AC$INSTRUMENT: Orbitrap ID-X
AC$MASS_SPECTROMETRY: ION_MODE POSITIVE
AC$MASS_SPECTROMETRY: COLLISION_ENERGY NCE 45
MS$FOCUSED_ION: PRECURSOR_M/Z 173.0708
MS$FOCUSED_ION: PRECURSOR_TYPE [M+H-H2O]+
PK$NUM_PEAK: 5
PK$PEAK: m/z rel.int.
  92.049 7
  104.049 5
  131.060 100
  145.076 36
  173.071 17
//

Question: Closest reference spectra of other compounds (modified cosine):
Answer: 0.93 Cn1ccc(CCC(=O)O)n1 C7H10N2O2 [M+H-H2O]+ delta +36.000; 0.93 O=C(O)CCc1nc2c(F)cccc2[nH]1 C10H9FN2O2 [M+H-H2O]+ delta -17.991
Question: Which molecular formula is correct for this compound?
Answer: C10H10N2O2
Question: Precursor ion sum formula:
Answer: C10H9N2O+
Question: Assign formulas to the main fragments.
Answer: 145.076 C9H9N2+, 131.060 C8H7N2+
Question: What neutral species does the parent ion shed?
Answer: CO (carbon monoxide) to 145.076
Question: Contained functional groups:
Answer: carboxylic acid; benzene ring; imidazole
Question: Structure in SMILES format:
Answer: c12ccccc1[nH]c(CCC(=O)O)n2
Question: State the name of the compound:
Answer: Procodazole
